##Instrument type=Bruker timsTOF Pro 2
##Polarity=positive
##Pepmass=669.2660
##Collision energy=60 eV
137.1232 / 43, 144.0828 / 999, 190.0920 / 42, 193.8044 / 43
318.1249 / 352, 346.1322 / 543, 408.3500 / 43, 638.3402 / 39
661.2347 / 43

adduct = [2M+Na]+
neutral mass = 323.1382
formula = C17H17N5O2
smiles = CC(NC(=O)c1cc(C2CC2)on1)c1ccc(-n2ccnn2)cc1
name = 5-cyclopropyl-N-{1-[4-(1H-1,2,3-triazol-1-yl)phenyl]ethyl}-1,2-oxazole-3-carboxamide
